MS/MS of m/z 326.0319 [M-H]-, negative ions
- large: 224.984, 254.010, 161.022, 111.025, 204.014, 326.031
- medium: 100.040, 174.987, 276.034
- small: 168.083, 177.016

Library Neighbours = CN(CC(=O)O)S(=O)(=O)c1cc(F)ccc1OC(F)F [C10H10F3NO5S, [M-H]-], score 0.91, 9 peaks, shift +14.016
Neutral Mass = 327.0388
Formula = C11H12F3NO5S
Fragments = 254.010 C8H7F3NO3S-; 224.984 C7H4F3O3S-; 161.022 C7H4F3O-
Smiles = CC(C(=O)O)N(C)S(=O)(=O)c1cc(F)ccc1OC(F)F
Instrument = Bruker timsTOF Pro 2
Collision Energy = 20 eV
Ccs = 167.3
